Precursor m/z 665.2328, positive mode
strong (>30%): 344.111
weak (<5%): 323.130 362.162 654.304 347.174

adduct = [2M+Na]+
formula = C16H19NO6
fragments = 344.111 C16H19NNaO6+
instrument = Bruker timsTOF Pro 2
collision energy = 20 eV
ccs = 232.6
